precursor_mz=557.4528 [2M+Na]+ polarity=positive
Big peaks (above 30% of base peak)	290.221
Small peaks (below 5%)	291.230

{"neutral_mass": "267.2311", "formula": "C15H29N3O", "instrument": "Bruker timsTOF Pro 2", "collision_energy": "20 eV", "ccs": "251.0"}
